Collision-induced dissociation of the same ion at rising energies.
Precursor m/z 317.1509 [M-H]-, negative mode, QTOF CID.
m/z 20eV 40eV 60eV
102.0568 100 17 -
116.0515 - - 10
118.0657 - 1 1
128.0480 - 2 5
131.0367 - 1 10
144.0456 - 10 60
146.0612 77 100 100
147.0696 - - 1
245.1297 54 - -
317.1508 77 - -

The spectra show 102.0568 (C4H8NO2-) as the strongest signal at low energy, with 146.0612 (C9H8NO-) taking its place at high energy.
Deduce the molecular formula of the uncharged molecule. C17H22N2O4
Annotated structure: CN(CCC(=O)O)C(=O)CCCN1C(=O)CCc2ccccc21
